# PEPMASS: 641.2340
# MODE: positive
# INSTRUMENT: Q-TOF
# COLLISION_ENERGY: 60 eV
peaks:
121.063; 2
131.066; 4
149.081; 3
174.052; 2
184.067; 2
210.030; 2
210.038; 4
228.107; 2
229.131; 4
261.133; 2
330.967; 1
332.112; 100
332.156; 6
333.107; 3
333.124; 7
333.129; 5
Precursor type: [2M+Na]+. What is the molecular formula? C16H15N5O2. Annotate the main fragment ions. 332.112 C16H15N5NaO2+. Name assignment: 2-(2-methoxyphenyl)-N-[5-(pyridin-2-yl)-4H-1,2,4-triazol-3-yl]acetamide. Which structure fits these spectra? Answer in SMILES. COc1ccccc1CC(=O)Nc1nnc(-c2ccccn2)[nH]1.
